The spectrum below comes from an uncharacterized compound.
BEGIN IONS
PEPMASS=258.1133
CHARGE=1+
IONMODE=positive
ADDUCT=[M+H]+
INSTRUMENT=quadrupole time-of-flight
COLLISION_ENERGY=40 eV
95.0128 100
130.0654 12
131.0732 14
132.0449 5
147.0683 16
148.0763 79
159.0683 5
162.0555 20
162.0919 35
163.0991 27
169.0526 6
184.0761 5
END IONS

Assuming [M+H]+, what neutral mass results? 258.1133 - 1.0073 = 257.1060 Da.
Mass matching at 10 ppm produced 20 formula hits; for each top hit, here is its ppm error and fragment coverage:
C12H16FNO4 -1.2 ppm, 84%
C15H15NO3 +3.2 ppm, 100%
C9H16N5O2P +7.2 ppm, 100%
C8H12FN7O2 +9.2 ppm, 100%
C12H19NO3S -9.9 ppm, 84%
Tied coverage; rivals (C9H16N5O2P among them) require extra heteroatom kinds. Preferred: C15H15NO3, +3.2 ppm, RDBE 9.
Assigned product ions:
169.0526 C11H7NO+, loss of C4H9O2
163.0991 C10H13NO+, loss of C5H3O2
162.0919 C10H12NO+, loss of C5H4O2
162.0555 C9H8NO2+, loss of C6H8O
148.0763 C9H10NO+, loss of C6H6O2
147.0683 C9H9NO+, loss of C6H7O2
131.0732 C9H9N+, loss of C6H7O3
130.0654 C9H8N+, loss of C6H8O3
95.0128 C5H3O2+, loss of C10H13NO
Annotated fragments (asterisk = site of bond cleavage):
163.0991 *N1CCCc2cc(OC)ccc21
162.0919 *N1CCCc2cc(OC)ccc21
148.0763 *Oc1ccc2c(c1)CCCN2*
147.0683 *Oc1ccc2c(c1)CCCN2*
The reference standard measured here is 1-(furan-2-carbonyl)-6-methoxy-1,2,3,4-tetrahydroquinoline, C15H15NO3, COc1ccc2c(c1)CCCN2C(=O)c1ccco1.
